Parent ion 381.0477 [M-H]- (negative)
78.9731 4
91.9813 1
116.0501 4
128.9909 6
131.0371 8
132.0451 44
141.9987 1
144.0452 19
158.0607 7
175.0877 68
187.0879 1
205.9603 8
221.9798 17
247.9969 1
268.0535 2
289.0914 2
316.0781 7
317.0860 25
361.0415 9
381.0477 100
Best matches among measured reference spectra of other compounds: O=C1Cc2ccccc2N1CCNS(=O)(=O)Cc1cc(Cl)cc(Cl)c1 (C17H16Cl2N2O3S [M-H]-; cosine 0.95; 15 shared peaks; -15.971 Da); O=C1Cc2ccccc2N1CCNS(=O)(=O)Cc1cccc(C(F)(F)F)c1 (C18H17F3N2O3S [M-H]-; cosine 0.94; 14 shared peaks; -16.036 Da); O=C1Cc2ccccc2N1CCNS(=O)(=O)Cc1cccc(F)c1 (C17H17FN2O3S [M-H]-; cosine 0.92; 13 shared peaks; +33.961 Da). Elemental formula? C17H16ClFN2O3S. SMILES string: O=C1Cc2ccccc2N1CCNS(=O)(=O)Cc1ccc(Cl)c(F)c1. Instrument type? Bruker timsTOF Pro 2. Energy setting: 20/40/60 eV combined. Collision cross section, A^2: 174.9.
